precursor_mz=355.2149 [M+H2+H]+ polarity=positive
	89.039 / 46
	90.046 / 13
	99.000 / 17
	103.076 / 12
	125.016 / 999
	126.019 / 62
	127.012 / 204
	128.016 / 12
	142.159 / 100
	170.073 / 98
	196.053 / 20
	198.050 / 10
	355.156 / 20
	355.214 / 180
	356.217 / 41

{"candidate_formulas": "C19H29ClN2O2 (+0.6 ppm), C13H24N10S (+3.9 ppm), C12H26ClFN8O (+5.0 ppm), C16H29FO7 (+6.4 ppm), C20H32OS2 (+7.1 ppm); 39 CHNOPSFCl formulas within 10 ppm", "formula": "C19H29ClN2O2", "fragments": "170.073 C9H13ClN+, 142.159 C9H20N+, 125.016 C7H6Cl+, 89.039 C7H5+", "smiles": "CCN(Cc1ccccc1Cl)C(=O)NCC1CCOC1C(C)(C)C", "instrument": "Bruker timsTOF Pro 2", "collision_energy": "20/40/60 eV combined", "ccs": "184.7"}
